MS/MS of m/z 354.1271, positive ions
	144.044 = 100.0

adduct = [M+H]+
neutral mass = 353.1198
formula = C19H19N3O2S
smiles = O=C(Cc1ccsc1)NC1CCN(C(=O)c2ccc3cc[nH]c3c2)C1
instrument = Orbitrap ID-X
collision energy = NCE 30%
